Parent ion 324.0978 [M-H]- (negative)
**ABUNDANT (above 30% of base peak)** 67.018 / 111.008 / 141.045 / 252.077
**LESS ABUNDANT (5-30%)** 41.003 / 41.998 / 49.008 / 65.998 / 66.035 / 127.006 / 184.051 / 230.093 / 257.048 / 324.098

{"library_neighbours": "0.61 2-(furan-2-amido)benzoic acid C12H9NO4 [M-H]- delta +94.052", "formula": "C17H15N3O4", "fragments": "252.077 C14H10N3O2-; 141.045 C9H5N2-; 67.018 C4H3O-", "smiles": "CCOC(=O)c1cnn(-c2ccccc2)c1NC(=O)c1ccco1", "instrument": "Orbitrap ID-X", "collision_energy": "NCE 45"}
